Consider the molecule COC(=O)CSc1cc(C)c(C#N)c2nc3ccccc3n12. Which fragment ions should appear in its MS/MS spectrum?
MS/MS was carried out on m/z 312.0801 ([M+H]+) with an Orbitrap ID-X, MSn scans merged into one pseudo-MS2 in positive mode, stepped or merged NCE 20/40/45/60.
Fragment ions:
140.0494|6.5 157.0758|2.6 167.0603|5.2 193.0634|6.8 [C12H7N3+] 194.0712|62.1 [C12H8N3+] 195.0790|80.8 199.0324|3.0 238.0433|6.4 [C13H8N3S+] 239.0511|100.0 252.0588|2.1 [C14H10N3S+] 312.0802|44.3 [C16H14N3O2S+]
